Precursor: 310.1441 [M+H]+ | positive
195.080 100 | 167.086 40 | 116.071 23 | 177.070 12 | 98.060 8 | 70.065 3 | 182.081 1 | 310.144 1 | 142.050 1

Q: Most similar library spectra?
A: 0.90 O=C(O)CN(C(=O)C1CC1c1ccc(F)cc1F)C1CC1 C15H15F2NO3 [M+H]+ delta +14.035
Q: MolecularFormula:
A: C19H19NO3
Q: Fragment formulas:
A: 195.080 C14H11O+, 177.070 C14H9+, 167.086 C13H11+, 116.071 C5H10NO2+, 98.060 C5H8NO+
Q: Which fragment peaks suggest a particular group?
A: 70.065 = pyrrolinium (proline/pyrrolidine immonium)
Q: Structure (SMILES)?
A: O=C(O)C1CCN(C(=O)C2CC2c2ccc3ccccc3c2)C1
Q: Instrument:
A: Orbitrap ID-X
Q: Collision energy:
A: 30% (normalized)
